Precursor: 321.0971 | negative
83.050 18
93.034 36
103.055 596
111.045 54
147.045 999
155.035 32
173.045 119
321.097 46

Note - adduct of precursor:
[M-H]-
Candidate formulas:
C14H24Cl2N2S (+2.0 ppm), C9H15FN6O6 (+2.1 ppm), C16H18O7 (-2.7 ppm), C12H23ClN4S2 (-2.8 ppm), C14H17F3O5 (+4.9 ppm); 33 CHNOPSFCl formulas within 5 ppm
Which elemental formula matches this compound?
C16H18O7
Fragmentation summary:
173.045 C7H9O5-; 147.045 C9H7O2-; 111.045 C6H7O2-; 103.055 C8H7-; 93.034 C6H5O-
DBE:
8
SMILES:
O=C(C=Cc1ccccc1)OC1CC(O)(C(=O)O)CC(O)C1O
Compound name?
5-O-Cinnamoylquinic acid
Instrument:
Orbitrap ID-X, MSn scans merged into one pseudo-MS2
Which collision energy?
merged NCE 20/30/40/60
